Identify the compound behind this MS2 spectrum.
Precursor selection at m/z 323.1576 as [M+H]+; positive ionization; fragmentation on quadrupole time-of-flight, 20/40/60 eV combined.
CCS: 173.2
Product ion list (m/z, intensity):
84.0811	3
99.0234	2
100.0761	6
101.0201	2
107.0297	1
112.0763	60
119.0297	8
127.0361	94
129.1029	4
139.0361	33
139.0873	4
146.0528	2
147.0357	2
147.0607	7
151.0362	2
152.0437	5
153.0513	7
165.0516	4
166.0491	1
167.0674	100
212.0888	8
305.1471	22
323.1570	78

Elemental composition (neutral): C17H20F2N2O2
Canonical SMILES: O=C1NCCCC1CNC(=O)C1(c2ccc(F)cc2F)CCC1
Name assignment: 1-(2,4-difluorophenyl)-N-[(2-oxopiperidin-3-yl)methyl]cyclobutane-1-carboxamide
